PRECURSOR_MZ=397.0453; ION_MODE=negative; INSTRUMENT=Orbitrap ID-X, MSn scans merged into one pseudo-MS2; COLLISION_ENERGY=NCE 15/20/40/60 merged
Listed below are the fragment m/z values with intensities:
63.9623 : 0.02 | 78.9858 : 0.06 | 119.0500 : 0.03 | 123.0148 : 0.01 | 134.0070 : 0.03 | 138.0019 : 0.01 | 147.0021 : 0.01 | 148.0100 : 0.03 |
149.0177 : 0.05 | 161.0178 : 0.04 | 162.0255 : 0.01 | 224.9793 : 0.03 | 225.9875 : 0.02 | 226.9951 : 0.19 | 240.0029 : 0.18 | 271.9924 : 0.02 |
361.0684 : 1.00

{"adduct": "[M+Cl]-", "formula": "C17H18N2O3S2", "smiles": "COc1ccc(CCNc2nc3c(S(C)(=O)=O)cccc3s2)cc1"}
